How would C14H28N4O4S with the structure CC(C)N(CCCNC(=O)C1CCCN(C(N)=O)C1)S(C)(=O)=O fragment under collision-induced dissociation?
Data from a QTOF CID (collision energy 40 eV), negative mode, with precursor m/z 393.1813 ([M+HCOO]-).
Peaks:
mz	RA
304.172	25
262.124	29
226.193	100
136.044	44
78.986	10
76.970	3
63.963	4
